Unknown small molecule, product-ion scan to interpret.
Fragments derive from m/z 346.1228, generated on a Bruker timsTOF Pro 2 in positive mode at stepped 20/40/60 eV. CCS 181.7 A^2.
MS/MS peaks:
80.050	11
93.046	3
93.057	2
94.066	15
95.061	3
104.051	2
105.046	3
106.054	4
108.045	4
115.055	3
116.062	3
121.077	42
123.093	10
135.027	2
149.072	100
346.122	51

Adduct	[M+H]+
Fragments	149.072 C8H9N2O+; 123.093 C7H11N2+; 121.077 C7H9N2+
Formula	C17H19N3O3S
Groups	amide; sulfone; benzene ring; pyrazole
Smiles	Cn1cc(C(=O)NCC2CS(=O)(=O)c3ccccc32)c(C2CC2)n1
